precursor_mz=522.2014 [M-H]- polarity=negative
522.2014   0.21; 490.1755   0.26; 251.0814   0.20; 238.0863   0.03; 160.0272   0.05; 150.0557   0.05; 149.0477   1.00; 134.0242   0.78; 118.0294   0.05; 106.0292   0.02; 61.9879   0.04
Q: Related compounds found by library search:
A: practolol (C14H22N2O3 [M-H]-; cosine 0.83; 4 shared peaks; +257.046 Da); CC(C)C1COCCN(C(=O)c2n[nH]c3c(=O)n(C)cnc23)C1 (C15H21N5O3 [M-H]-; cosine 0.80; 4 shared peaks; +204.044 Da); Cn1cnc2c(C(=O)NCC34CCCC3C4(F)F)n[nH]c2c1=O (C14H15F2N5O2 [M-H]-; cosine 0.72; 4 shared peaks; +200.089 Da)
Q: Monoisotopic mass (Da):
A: 523.2107
Q: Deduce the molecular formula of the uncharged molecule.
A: C31H29N3O5
Q: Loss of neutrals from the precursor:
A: CH4O (methanol) to 490.1755
Q: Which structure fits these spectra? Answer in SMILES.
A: COc1ccc(C2Nc3cccc(O)c3C(=O)N2Cc2ccccc2)cc1COc1ccc(NC(C)=O)cc1
Q: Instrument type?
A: Orbitrap ID-X
Q: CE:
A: merged NCE 20/30/60
